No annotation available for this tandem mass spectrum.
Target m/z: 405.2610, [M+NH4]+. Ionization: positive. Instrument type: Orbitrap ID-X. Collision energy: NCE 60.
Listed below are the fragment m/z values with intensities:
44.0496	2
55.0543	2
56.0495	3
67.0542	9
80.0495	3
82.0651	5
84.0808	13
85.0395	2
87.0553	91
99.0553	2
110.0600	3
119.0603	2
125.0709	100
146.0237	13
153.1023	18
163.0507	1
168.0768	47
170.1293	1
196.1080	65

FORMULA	C20H29N5O3
SMILES	CC(C)(C)NC(=O)c1cccc(NC(=O)N2CCC(N3CCNC3=O)CC2)c1
